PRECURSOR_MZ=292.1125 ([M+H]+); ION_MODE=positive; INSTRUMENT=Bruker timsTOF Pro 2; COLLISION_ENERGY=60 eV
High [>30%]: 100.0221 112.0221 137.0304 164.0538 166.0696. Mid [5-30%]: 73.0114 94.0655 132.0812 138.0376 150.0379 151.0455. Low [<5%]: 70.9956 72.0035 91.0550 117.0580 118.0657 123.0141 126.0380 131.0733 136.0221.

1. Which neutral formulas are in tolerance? C9H20F3N3S2 (+0.5 ppm), C14H17N3O2S (+3.7 ppm), C11H18F5NS (-9.6 ppm); 37 CHNOPSFCl formulas within 10 ppm
2. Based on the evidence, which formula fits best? C14H17N3O2S
3. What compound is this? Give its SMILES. Cc1cc(C(=O)NC2(c3nc(C)cs3)CCCC2)on1
4. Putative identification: 3-methyl-N-[1-(4-methyl-1,3-thiazol-2-yl)cyclopentyl]-1,2-oxazole-5-carboxamide
